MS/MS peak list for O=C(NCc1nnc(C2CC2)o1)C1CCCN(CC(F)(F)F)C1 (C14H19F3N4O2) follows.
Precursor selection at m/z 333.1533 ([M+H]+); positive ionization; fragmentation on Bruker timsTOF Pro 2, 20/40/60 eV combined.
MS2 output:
> 30 %: m/z 166.0844 [C7H11F3N+],333.1539 [C14H20F3N4O2+]
5–30 %: m/z 138.0529 [C5H7F3N+],194.0793 [C8H11F3NO+],140.0823 [C6H10N3O+],110.0214 [C3H3F3N+],111.0556 [C5H7N2O+],126.0527 [C4H7F3N+]
≤ 5 %: m/z 112.0372 [C3H5F3N+],83.0104 [C2H2F3+],124.0375 [C4H5F3N+]
